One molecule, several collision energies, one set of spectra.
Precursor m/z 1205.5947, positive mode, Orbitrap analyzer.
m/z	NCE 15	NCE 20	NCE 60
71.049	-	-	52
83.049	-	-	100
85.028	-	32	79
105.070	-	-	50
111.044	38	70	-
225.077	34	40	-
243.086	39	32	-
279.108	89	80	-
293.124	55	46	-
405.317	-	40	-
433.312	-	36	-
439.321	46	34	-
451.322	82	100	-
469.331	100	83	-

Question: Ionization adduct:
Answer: [M+H-H2O]+
Question: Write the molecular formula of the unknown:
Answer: C58H94O27
Question: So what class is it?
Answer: Terpene glycosides
Question: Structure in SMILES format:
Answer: CC1OC(OC2C(O)COC(OC3C(C)OC(OC4C(OC(=O)C56CCC(C)(C)CC5C5=CCC7C8(C)CC(O)C(OC9OC(CO)C(O)C(O)C9O)C(C)(CO)C8C(O)CC7(C)C5(C)CC6)OCC(O)C4O)C(O)C3O)C2O)C(O)C(O)C1O
Question: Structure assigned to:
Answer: Mi-saponin A
